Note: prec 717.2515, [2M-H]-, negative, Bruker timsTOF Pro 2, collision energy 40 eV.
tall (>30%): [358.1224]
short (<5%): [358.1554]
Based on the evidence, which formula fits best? C18H21N3O3S
